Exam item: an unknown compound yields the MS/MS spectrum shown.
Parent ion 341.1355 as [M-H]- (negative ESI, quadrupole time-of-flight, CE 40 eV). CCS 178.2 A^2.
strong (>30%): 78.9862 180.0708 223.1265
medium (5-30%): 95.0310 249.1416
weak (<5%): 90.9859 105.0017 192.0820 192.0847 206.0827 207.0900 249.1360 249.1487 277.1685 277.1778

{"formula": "C16H23FN2O3S", "smiles": "c1cc(F)ccc1C(NC(=O)CN1CCS(=O)(=O)CC1)C(C)C"}
